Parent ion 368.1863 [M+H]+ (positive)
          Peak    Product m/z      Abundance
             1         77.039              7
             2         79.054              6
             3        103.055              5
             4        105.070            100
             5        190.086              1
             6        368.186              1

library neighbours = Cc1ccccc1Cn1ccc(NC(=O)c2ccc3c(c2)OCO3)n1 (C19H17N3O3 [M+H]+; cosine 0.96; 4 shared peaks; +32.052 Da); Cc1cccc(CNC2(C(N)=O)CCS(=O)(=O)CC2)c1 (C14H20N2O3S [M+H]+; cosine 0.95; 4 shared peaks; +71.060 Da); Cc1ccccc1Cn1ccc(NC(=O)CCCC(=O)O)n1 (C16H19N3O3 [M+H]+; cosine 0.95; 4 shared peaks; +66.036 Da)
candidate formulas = C22H25NO4 (+1.8 ppm), C12H26FN7O3S (-3.2 ppm), C11H25N7O7 (-6.9 ppm), C16H30ClNO6 (+7.8 ppm), C11H26F4N5O2P (+8.2 ppm); 53 CHNOPSFCl formulas within 10 ppm
formula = C22H25NO4
fragments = 105.070 C8H9+; 103.055 C8H7+; 79.054 C6H7+; 77.039 C6H5+
groups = carboxylic acid; amide; benzene ring; pyrrolidine
smiles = Cc1ccccc1COC(C)C(=O)N1CC(C(=O)O)C(c2ccccc2)C1
instrument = Bruker timsTOF Pro 2
collision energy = stepped 20/40/60 eV
ccs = 184.4
